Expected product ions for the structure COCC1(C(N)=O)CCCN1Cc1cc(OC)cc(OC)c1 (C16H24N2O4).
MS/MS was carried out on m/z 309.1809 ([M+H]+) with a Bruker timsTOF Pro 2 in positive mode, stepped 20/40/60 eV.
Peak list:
77.039 13.0 (C6H5+) / 79.053 2.2 (C6H7+) / 91.054 18.7 (C7H7+) / 108.057 4.4 (C7H8O+) / 114.092 3.3 (C6H12NO+) / 121.065 12.0 (C8H9O+) / 136.052 2.4 (C8H8O2+) / 151.076 100.0 (C9H11O2+) / 232.134 2.5 (C14H18NO2+) / 264.160 44.9 (C15H22NO3+) / 277.154 4.1 (C15H21N2O3+) / 309.181 21.7 (C16H25N2O4+)
